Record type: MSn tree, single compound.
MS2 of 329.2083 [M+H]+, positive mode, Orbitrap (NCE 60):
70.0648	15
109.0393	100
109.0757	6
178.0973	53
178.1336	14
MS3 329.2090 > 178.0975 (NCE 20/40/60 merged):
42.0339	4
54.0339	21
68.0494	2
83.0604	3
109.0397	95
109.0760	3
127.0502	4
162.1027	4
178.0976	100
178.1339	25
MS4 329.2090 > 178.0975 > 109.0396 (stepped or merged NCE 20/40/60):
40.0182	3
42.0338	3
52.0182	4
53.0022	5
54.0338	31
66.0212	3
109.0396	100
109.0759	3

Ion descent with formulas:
C17H25N6O+ -(C8H13N3)-> C9H12N3O+ -(C4H7N)-> C5H5N2O+
Determine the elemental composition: C17H24N6O. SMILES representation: Cc1cc(N2CCN(C(=O)c3ccnn3C)CC2)nc(C(C)C)n1.
